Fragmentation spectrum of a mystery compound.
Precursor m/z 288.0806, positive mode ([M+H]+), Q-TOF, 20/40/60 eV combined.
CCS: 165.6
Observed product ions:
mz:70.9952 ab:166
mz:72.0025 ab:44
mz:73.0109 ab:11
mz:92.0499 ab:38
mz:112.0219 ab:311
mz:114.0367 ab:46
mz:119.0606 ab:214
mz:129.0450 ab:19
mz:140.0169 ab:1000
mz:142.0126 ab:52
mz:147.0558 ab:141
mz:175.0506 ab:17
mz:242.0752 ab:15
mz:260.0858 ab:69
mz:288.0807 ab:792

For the [M+H]+ case the neutral comes to 288.0806 - 1.0073 = 287.0733 Da.
Considering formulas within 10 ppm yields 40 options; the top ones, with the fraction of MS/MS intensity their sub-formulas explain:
C14H13N3O2S +1.7 ppm, 93%
C11H14FN3O3S -2.3 ppm, 92%
C9H13F4N3OS +6.2 ppm, 74%
Best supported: C14H13N3O2S, mass error +1.7 ppm, RDBE 10.
The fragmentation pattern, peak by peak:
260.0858 C13H14N3OS+, loss of carbon monoxide (CO)
147.0558 C8H7N2O+, loss of C6H7NOS
140.0169 C6H6NOS+, loss of C8H8N2O
119.0606 C7H7N2+, loss of C7H7NO2S
112.0219 C5H6NS+, loss of C9H8N2O2
Best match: 4-(2,4-dimethyl-1,3-thiazole-5-carbonyl)-1,2,3,4-tetrahydroquinoxalin-2-one (C14H13N3O2S), SMILES Cc1nc(C)c(C(=O)N2CC(=O)Nc3ccccc32)s1
